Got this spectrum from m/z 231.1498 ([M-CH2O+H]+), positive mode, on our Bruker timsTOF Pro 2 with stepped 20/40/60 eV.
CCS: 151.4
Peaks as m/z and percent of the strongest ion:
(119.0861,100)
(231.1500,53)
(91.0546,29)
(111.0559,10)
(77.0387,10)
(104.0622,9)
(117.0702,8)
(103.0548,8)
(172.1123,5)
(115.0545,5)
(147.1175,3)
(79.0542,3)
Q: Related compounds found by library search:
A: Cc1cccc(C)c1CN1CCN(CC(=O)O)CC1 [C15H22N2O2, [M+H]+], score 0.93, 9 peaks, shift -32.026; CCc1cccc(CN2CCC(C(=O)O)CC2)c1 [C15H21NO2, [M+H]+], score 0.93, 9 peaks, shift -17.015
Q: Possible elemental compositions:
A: C15H20N2O2 (+2.3 ppm), C13H25O3P (-4.0 ppm), C10H20F4N2O (+7.3 ppm); 8 CHNOPSFCl formulas within 10 ppm
Q: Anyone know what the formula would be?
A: C15H20N2O2
Q: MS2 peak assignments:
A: 119.0861 C9H11+, 111.0559 C5H7N2O+, 104.0622 C8H8+, 91.0546 C7H7+, 77.0387 C6H5+
Q: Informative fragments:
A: 91.0546 = benzyl/tropylium, 77.0387 = phenyl
Q: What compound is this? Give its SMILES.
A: CC(C)c1ccc(NC(=O)CN2CCCC2=O)cc1
